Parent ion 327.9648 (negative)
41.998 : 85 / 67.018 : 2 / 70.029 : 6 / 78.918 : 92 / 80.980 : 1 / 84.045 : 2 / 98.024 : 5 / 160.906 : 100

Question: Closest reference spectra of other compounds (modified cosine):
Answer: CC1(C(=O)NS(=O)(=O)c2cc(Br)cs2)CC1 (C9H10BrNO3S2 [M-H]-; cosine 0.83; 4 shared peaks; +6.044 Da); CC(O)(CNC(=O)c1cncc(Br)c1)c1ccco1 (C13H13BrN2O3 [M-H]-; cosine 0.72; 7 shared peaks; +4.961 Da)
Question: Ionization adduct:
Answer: [M-H]-
Question: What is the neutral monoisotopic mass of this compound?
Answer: 328.9721
Question: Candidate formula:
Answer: C12H12BrNO3S
Question: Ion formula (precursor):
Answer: C12H11BrNO3S-
Question: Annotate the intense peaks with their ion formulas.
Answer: 78.918 Br-, 70.029 C3H4NO-, 41.998 CNO-
Question: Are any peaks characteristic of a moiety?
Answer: 78.918 = bromide; 41.998 = cyanate
Question: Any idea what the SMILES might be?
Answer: CC(O)(CNC(=O)c1cc(Br)cs1)c1ccco1
Question: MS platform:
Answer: Orbitrap ID-X
Question: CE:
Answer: NCE 60
